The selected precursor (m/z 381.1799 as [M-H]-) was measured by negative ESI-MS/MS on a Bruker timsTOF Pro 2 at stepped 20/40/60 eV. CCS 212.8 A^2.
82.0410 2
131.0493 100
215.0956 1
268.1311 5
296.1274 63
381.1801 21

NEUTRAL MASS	382.1866
CANDIDATE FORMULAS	C15H31N2O7P (+0.8 ppm), C18H22N8O2 (+1.6 ppm), C18H30N4OS2 (+2.8 ppm), C20H31ClN2OS (+6.8 ppm); 70 CHNOPSFCl formulas within 10 ppm
FORMULA	C18H22N8O2
GROUPS	tertiary amine, urea, benzene ring
SMILES	CC(C)NC(=O)Nc1ccc(-c2noc(C3Cn4cnnc4CN3C)n2)cc1
